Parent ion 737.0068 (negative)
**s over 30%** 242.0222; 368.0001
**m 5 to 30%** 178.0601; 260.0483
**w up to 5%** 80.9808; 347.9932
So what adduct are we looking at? [2M-H]-. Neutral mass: 369.0065. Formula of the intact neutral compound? C11H10F3N3O4S2. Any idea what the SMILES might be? Cc1cc(NS(=O)(=O)c2cc(C(=O)O)cs2)nn1CC(F)(F)F. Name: 5-{[5-methyl-1-(2,2,2-trifluoroethyl)-1H-pyrazol-3-yl]sulfamoyl}thiophene-3-carboxylic acid. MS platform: Bruker timsTOF Pro 2. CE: 40 eV. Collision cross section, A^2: 235.6.
